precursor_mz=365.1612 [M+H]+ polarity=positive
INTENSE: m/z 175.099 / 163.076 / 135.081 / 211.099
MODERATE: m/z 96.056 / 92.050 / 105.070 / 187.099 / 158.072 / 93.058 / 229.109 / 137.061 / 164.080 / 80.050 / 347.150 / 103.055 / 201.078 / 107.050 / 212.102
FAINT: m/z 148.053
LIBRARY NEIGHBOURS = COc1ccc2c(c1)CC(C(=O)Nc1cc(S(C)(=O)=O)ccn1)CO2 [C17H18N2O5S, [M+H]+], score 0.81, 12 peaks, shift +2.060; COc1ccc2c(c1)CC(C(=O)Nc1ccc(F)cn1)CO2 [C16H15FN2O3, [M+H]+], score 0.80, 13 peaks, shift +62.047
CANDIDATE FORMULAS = C20H20N4O3 (+1.1 ppm), C14H24F4O6 (+8.3 ppm), C17H30ClO4P (-8.5 ppm), C12H27F2N2O6P (-9.8 ppm); 83 CHNOPSFCl formulas within 10 ppm
FORMULA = C20H20N4O3
FRAGMENTS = 175.099 C9H11N4+; 163.076 C10H11O2+; 135.081 C9H11O+
SMILES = COc1ccc2c(c1)CC(C(=O)Nc1ccn(Cc3ccncc3)n1)CO2
INSTRUMENT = Bruker timsTOF Pro 2
COLLISION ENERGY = 40 eV
CCS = 177.3
